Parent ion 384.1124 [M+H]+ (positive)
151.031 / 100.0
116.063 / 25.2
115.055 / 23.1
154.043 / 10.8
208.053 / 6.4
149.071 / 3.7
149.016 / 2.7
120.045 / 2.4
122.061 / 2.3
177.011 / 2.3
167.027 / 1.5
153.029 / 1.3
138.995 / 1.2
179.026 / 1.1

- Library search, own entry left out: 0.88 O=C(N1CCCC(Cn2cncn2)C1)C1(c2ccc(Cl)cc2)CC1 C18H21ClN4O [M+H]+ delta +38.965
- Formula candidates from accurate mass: C20H18ClN3O3 (+3.8 ppm), C20H21Cl2F2N (+8.4 ppm), C10H19Cl2F4N7 (+9.4 ppm); 141 CHNOPSFCl formulas within 10 ppm
- Molecular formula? C20H18ClN3O3
- SMILES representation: n1c(-c2ccccc2OC)noc1C1CC(=O)N(C)C1c1cccc(Cl)c1
- Instrument: Bruker timsTOF Pro 2
- Collision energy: 40 eV
- Collision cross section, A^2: 190.2
